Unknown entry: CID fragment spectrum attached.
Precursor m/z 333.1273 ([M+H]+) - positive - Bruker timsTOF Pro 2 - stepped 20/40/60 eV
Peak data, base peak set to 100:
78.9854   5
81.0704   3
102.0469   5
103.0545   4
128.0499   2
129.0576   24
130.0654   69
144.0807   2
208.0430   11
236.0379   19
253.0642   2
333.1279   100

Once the [M+H]+ adduct is accounted for, M = 333.1273 - 1.0073 = 332.1200 Da.
Candidates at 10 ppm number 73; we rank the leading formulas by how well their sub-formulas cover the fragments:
C17H20N2O3S +1.7 ppm, 100%
C11H21N6O2PS +4.8 ppm, 100%
C18H13FN6 +4.4 ppm, 97%
Rather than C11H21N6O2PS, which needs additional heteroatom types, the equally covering C17H20N2O3S is selected (+1.7 ppm, RDBE 9).
With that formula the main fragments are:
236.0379 C11H10NO3S+, loss of C6H11N
208.0430 C10H10NO2S+, loss of C7H11NO
130.0654 C9H8N+, loss of C8H13NO3S
129.0576 C9H7N+, loss of C8H14NO3S
78.9854 CH3O2S+, loss of C16H18N2O
Annotated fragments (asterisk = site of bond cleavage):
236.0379 *Cc1coc(-c2ccc(S(C)(=O)=O)cc2)n1
78.9854 *S(C)(=O)=O
Hence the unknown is CS(=O)(=O)c1ccc(-c2nc(CN3C4CCC3CC4)co2)cc1, corresponding to C17H20N2O3S.
